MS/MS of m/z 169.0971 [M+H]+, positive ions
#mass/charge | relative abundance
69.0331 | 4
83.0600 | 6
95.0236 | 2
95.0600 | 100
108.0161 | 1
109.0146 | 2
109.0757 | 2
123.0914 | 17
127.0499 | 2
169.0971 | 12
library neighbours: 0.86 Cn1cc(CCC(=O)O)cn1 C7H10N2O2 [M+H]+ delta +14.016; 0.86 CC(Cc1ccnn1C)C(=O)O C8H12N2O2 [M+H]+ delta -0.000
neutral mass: 168.0899
formula: C8H12N2O2
fragments: 123.0914 C7H11N2+, 95.0600 C5H7N2+, 83.0600 C4H7N2+
neutral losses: CH2O2 (formic acid (or H2O + CO)) to 123.0914
smiles: C(c1cnn(C)c1)C(C)C(=O)O
instrument: Orbitrap ID-X
collision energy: NCE 30
